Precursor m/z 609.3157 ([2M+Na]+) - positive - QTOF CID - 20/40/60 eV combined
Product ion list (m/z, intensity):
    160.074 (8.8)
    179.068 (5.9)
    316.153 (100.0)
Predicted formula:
C16H23NO4
Key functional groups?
carboxylic acid; amide; benzene ring
Suggested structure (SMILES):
CCOc1ccccc1NC(=O)CC(C)(C(=O)O)C(C)C
